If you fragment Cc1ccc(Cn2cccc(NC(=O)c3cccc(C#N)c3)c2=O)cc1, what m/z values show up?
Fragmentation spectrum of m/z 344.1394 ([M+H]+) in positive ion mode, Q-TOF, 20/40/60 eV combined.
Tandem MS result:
105.070 100 C8H9+
77.039 8 C6H5+
79.054 8 C6H7+
103.055 6 C8H7+
344.140 3 C21H18N3O2+
